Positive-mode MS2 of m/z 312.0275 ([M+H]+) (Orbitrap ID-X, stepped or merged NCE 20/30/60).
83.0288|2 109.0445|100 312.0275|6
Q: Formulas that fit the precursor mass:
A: C10H4F3N7S (+0.4 ppm), C6H16Cl2N3O5P (-0.8 ppm), C12H10FN3O2S2 (+1.2 ppm); 42 CHNOPSFCl formulas within 5 ppm
Q: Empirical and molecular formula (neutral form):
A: C12H10FN3O2S2
Q: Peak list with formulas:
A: 109.0445 C7H6F+
Q: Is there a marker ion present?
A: 109.0445 = fluorobenzyl
Q: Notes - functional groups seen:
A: carbamate, thioether, benzene ring, aryl fluoride
Q: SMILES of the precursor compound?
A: S(Cc1ccc(F)cc1)c1nnc(N2CCOC2=O)s1
